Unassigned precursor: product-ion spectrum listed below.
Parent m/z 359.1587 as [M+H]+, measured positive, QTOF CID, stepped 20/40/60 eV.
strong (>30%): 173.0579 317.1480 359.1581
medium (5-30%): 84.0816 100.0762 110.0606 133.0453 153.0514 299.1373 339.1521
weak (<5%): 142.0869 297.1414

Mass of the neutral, [M+H]+ basis: 359.1587 - 1.0073 = 358.1514 Da
10 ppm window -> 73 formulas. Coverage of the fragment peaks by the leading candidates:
C10H21F3N8OS +0.9 ppm, 88%
C12H27FN4O3S2 +1.6 ppm, 93%
C17H21F3N2O3 +2.8 ppm, 100%
C15H18N8O3 +3.5 ppm, 86%
C11H23FN4O8 +4.0 ppm, 93%
On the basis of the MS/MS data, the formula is C17H21F3N2O3 (+2.8 ppm; 7 rings and double bonds).
Peak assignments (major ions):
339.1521 C17H21F2N2O3+, loss of hydrogen fluoride (FH)
317.1480 C15H20F3N2O2+, loss of ketene (C2H2O)
299.1373 C15H18F3N2O+, loss of C2H4O2
173.0579 C9H8F3+, loss of C8H14N2O3
133.0453 C9H6F+, loss of C8H16F2N2O3
100.0762 C5H10NO+, loss of C12H12F3NO2
84.0816 C5H10N+, loss of C12H12F3NO3; tetrahydropyridinium (piperidine type)
Cleaved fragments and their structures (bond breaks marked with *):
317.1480 *N1CCCC(O)(C(=O)NCc2ccc(C(F)(F)F)cc2C)C1
299.1373 *N1CCCC(*)(C(=O)NCc2ccc(C(F)(F)F)cc2C)C1
173.0579 *Cc1ccc(C(F)(F)F)cc1C
The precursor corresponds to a C17H21F3N2O3 species with structure CC(=O)N1CCCC(O)(C(=O)NCc2ccc(C(F)(F)F)cc2C)C1.
